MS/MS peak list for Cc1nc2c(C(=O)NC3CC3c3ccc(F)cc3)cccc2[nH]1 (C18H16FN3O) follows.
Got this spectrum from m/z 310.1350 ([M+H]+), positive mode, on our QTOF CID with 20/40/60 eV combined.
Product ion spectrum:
strong (>30%): 131.061 159.057
medium (5-30%): 104.050 135.061 310.136
weak (<5%): 90.034 109.045 115.055 133.045
